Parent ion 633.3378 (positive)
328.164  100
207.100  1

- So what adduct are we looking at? [2M+Na]+
- Give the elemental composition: C16H23N3O3
- Major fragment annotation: 328.164 C16H23N3NaO3+
- What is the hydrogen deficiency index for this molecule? 7
- SMILES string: CCc1ccccc1OCC(=O)N1CCCN(C(N)=O)CC1
- Instrument: Bruker timsTOF Pro 2
- Which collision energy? 40 eV
- CCS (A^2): 240.7
